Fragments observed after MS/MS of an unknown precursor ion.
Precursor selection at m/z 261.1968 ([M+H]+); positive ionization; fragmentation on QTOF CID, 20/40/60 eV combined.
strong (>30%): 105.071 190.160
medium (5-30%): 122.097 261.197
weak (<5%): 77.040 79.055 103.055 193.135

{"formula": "C16H24N2O", "smiles": "c1ccc(CCN(C(=O)C(C)N)C2CCCC2)cc1"}
